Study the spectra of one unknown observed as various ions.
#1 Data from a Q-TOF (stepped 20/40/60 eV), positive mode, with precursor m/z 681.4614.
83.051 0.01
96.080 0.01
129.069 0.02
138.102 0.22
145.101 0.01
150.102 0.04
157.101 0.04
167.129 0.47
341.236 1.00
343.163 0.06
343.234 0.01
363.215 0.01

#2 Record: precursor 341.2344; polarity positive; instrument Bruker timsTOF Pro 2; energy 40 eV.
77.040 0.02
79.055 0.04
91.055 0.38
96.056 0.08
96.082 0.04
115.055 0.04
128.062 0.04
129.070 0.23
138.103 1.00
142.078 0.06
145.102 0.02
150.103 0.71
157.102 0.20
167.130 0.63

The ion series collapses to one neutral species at 340.2271 from 681.4614 as [2M+H]+; 340.2271 from 341.2344 as [M+H]+.
Give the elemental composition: C20H28N4O
Write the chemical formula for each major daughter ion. from the [M+H]+ precursor, 167.130 C8H15N4+, 150.103 C8H12N3+, 138.103 C7H12N3+, 129.070 C10H9+, 91.055 C7H7+
Putative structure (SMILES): OCC1(C(NCc2nnc3n2CCCCC3)c2ccccc2)CCC1
